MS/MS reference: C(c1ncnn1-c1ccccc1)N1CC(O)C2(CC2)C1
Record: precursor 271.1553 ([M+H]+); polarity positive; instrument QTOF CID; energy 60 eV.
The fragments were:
high (>30%): 77.0389 / 79.0546 / 80.0496 / 93.0576 / 94.0654 / 96.0812 / 126.0919 / 131.0610
mid (5-30%): 81.0700 / 91.0552 / 92.0498 / 97.0648 / 98.0601 / 98.0970 / 104.0498 / 108.0811 / 117.0576 / 146.0720 / 157.0653 / 158.0718
Ion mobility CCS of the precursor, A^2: 166.1
